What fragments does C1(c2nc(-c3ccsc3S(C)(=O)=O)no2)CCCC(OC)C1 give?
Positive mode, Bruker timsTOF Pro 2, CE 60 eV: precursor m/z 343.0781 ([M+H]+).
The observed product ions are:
strong (>30%): 81.071 79.055
medium (5-30%): 140.005 77.039 84.999 112.010
weak (<5%): 83.991
